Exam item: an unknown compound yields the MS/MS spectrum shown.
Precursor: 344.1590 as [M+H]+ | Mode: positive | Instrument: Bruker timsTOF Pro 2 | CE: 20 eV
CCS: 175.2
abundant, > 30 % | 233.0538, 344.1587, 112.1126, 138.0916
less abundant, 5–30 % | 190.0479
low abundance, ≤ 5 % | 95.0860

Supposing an [M+H]+ ion, M works out to 344.1590 - 1.0073 = 343.1517 Da.
Formula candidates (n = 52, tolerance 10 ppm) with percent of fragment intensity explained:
C11H18FN9O3 +0.2 ppm, 100%
C16H20F3N3O2 +2.8 ppm, 100%
C14H17N9O2 +3.5 ppm, 100%
C18H21N3O4 -4.3 ppm, 100%
Candidates C16H20F3N3O2 and C14H17N9O2 share identical fragment coverage; final call C16H20F3N3O2 (+2.8 ppm, RDBE 7).
Which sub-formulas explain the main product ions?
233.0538 C9H8F3N2O2+, loss of C7H13N
190.0479 C8H7F3NO+, loss of C8H14N2O
138.0916 C8H12NO+, loss of C8H9F3N2O
112.1126 C7H14N+, loss of C9H7F3N2O2
95.0860 C7H11+, loss of C9H10F3N3O2
Record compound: rac-(3aR,6aR)-N-{[6-(2,2,2-trifluoroethoxy)pyridin-2-yl]methyl}-octahydrocyclopenta[b]pyrrole-1-carboxamide [C16H20F3N3O2] O=C(NCc1cccc(OCC(F)(F)F)n1)N1CCC2CCCC21
Caveat: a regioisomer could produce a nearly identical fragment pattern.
